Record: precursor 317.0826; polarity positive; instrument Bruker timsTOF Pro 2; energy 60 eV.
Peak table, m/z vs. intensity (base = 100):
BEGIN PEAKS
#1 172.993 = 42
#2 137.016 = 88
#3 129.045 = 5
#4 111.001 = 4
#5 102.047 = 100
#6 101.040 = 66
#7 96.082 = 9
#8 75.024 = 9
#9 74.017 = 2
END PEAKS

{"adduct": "[M+H]+", "formula": "C14H18Cl2N2O2", "smiles": "c1(Cl)c(Cl)cccc1CCN1CCCC(O)(C(N)=O)C1"}
